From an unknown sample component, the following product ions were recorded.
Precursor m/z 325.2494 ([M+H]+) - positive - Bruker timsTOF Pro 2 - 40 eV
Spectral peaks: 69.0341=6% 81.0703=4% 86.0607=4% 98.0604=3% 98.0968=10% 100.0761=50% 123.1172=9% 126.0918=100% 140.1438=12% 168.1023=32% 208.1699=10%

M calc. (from [M+H]+): 325.2494 - 1.0073 = 324.2421 Da
12 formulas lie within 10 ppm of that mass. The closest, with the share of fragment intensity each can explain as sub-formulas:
C11H32N8OS +0.4 ppm, 32%
C18H32N2O3 +2.6 ppm, 97%
C12H33N6O2P +5.7 ppm, 32%
C11H29FN8O2 +7.3 ppm, 36%
C13H30F2N6O -8.6 ppm, 32%
Result: C18H32N2O3 explains the most MS/MS signal at +2.6 ppm, RDBE 4.
Observed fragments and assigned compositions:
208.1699 C13H22NO+, loss of C5H11NO2
168.1023 C9H14NO2+, loss of C9H19NO
140.1438 C9H18N+, loss of C9H15NO3
126.0918 C7H12NO+, loss of C11H21NO2
100.0761 C5H10NO+, loss of C13H23NO2
Interpreted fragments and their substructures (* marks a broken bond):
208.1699 *C(C)CC(=O)NCC1(*)CCCC(C)(C)C1
168.1023 *C(=O)CC(C)N1CCCCC1=O
140.1438 *NCC1(*)CCCC(C)(C)C1
126.0918 *C(C)N1CCCCC1=O
Pretty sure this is CC(CC(=O)NCC1(O)CCCC(C)(C)C1)N1CCCCC1=O - formula checks out as C18H32N2O3.
